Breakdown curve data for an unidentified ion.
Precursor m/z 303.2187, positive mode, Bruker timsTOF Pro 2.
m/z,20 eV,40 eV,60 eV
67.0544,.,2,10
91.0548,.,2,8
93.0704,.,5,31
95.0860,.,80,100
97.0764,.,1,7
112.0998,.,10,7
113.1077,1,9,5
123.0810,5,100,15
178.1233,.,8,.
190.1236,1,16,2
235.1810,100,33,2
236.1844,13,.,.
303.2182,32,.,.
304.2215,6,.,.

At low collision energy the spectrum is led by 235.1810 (C14H23N2O+); at high energy, 95.0860 (C7H11+) takes over.
Q: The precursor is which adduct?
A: [M+H]+
Q: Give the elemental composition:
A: C17H26N4O
Q: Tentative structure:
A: CCN1CCN(C(=O)C2=CCCCCC2)CC1c1ncc[nH]1
Q: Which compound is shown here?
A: 4-(cyclohept-1-ene-1-carbonyl)-1-ethyl-2-(1H-imidazol-2-yl)piperazine
